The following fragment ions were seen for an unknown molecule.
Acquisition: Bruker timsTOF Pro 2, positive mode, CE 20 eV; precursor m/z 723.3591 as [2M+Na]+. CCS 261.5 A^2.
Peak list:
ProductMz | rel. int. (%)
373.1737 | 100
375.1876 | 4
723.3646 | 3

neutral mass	350.1842
precursor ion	C36H52N4NaO10+
fragments	373.1737 C18H26N2NaO5+
formula	C18H26N2O5
rdbe	7
groups	amide; alcohol; tertiary amine; benzene ring; pyrrolidine
smiles	C1(O)CC(CO)N(CC(=O)N(CC)Cc2ccc3c(c2)OCCO3)C1
